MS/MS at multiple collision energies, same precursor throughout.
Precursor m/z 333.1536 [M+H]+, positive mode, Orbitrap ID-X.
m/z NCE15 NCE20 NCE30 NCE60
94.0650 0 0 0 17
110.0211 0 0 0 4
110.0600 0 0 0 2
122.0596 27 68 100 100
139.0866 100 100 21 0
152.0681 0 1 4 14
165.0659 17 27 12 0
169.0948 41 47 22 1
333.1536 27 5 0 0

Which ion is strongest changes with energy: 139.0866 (C7H11N2O+) at the low end, 122.0596 (C7H8NO+) at the high end.
formula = C14H19F3N4O2
smiles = Cc1c[nH]c(=O)c(CNC(=O)NC2CCN(CC(F)(F)F)C2)c1
